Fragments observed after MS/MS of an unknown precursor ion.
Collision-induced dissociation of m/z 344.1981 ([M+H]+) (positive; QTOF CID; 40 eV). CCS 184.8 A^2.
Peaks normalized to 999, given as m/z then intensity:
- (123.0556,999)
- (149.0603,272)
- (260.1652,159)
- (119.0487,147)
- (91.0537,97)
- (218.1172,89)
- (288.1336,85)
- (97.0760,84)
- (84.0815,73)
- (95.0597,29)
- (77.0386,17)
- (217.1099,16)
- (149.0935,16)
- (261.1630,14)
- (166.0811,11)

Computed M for [M+H]+: 344.1981 - 1.0073 = 343.1908
Entry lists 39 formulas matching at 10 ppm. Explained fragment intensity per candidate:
C19H25N3O3 +3.6 ppm, 99%
C14H26ClN7O +6.1 ppm, 99%
C12H22FN9O2 +8.1 ppm, 100%
Candidate C19H25N3O3 preferred (+3.6 ppm, RDBE 9); candidates such as C12H22FN9O2 achieve the same coverage only with more heteroatom kinds.
Interpreting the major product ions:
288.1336 C15H18N3O3+, loss of butene (C4H8)
149.0603 C9H9O2+, loss of C10H17N3O
123.0556 C6H7N2O+, loss of C13H19NO2
119.0487 C8H7O+, loss of C11H19N3O2
97.0760 C5H9N2+, loss of C14H17NO3
91.0537 C7H7+, loss of C12H19N3O3; benzyl/tropylium
Fragment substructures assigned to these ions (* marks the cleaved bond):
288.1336 *n1ncc(C(=O)NCCc2ccc3c(c2)OCO3)c1CC
149.0603 *CCc1ccc2c(c1)OCO2
123.0556 *C(=O)c1cnn(*)c1CC
97.0760 *c1cnn(*)c1CC
Correct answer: CCc1c(C(=O)NCCc2ccc3c(c2)OCO3)cnn1C(C)(C)C with formula C19H25N3O3
